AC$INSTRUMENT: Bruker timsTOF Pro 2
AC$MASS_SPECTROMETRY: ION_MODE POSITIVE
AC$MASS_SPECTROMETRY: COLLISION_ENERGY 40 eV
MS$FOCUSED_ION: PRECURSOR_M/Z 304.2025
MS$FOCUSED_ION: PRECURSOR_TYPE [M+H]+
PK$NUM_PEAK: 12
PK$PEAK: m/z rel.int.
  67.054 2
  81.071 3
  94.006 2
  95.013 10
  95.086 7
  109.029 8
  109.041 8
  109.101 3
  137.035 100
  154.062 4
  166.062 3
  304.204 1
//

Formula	C17H25N3O2
Smiles	Cn1nc(C(=O)N2CCCC3(CCCCCC3)C2)ccc1=O
Name	6-{2-azaspiro[5.6]dodecane-2-carbonyl}-2-methyl-2,3-dihydropyridazin-3-one
